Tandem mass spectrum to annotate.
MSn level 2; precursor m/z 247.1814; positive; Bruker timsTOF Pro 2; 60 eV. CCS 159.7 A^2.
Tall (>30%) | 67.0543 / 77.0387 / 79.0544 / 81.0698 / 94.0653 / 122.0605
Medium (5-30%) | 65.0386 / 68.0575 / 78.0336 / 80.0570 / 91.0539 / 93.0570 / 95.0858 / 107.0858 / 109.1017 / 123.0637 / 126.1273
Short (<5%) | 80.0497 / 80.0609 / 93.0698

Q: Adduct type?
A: [M+H]+
Q: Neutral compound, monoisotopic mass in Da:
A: 246.1732
Q: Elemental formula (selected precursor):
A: C15H23N2O+
Q: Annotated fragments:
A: 122.0605 C7H8NO+, 94.0653 C6H8N+, 93.0570 C6H7N+, 91.0539 C7H7+, 81.0698 C6H9+, 79.0544 C6H7+, 77.0387 C6H5+, 67.0543 C5H7+
Q: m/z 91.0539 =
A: C7H7+
Q: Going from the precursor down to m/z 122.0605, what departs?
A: C8H15N
Q: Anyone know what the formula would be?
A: C15H22N2O
Q: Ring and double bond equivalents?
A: 6
Q: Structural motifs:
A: amide; pyrrolidine
Q: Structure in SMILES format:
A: Cc1cc(C)c(C(=O)N2CC3CCCCC3C2)[nH]1
